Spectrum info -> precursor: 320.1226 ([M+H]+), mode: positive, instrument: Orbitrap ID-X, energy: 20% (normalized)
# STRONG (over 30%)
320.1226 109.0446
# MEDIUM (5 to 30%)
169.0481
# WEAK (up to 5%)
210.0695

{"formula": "C16H18FN3OS", "fragments": "210.0695 C9H12N3OS+; 109.0446 C7H6F+", "smiles": "Cc1cc(=O)n(Cc2cccc(F)c2)c(N2CCSCC2)n1"}
